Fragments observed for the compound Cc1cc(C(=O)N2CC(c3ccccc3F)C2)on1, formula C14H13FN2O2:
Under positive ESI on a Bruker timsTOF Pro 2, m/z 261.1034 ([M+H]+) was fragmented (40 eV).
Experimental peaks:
Intense	109.046
Moderate	82.030, 110.024
Faint	115.055, 133.045, 135.061
